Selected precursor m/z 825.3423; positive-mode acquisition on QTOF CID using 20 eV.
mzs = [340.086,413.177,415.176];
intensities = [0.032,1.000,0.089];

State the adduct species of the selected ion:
[2M+H]+
Neutral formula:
C20H24N6O2S
Report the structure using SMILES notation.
CCN(CC)S(=O)(=O)c1ccc2c(c1)CCN2Cc1nnnn1-c1ccccc1
